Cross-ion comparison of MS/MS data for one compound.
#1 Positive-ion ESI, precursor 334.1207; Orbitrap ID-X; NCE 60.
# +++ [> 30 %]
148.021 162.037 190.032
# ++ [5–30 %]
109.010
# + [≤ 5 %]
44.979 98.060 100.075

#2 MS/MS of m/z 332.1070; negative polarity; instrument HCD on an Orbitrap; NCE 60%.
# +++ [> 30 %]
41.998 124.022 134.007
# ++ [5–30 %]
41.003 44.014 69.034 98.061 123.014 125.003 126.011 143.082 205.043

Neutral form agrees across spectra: 333.1134 from 334.1207 as [M+H]+; 333.1143 from 332.1070 as [M-H]-.
FORMULA	C16H19N3O3S
FRAGMENTS	from the [M+H]+ precursor, 190.032 C10H8NOS+, 162.037 C9H8NS+, 148.021 C8H6NS+
SMILES	NC(=O)C1(O)CCN(C(=O)CCc2nc3ccccc3s2)CC1
